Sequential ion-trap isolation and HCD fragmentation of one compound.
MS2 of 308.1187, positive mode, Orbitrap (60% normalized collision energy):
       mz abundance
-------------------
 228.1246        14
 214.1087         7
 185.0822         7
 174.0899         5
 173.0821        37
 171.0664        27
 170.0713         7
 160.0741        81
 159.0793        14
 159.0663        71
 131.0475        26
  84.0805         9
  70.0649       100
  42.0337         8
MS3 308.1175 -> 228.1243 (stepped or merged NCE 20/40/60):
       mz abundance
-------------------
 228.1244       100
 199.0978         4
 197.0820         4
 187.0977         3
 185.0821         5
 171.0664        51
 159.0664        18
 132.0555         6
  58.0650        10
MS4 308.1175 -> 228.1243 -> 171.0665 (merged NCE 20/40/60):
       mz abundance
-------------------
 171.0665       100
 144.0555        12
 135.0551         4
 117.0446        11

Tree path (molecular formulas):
C13H18N5O2S+ -(CH4O2S)-> C12H14N5+ -(C3H7N)-> C9H7N4+
Q: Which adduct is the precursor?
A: [M+H]+
Q: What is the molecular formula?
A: C13H17N5O2S
Q: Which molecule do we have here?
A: N-methyl-N-(1-{pyrido[2,3-d]pyrimidin-4-yl}pyrrolidin-3-yl)methanesulfonamide
Q: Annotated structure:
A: CN(C1CCN(c2ncnc3ncccc23)C1)S(C)(=O)=O
